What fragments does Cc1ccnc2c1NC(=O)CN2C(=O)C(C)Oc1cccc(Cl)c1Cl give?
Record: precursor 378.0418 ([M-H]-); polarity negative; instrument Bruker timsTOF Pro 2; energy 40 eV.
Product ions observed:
mz & rel. int. & label \\
124.980 & 4 & C6H2ClO- \\
132.056 & 4 & C7H6N3- \\
160.052 & 7 & C8H6N3O- \\
160.957 & 100 & C6H3Cl2O- \\
162.068 & 23 & C8H8N3O- \\
216.078 & 77 & C11H10N3O2- \\
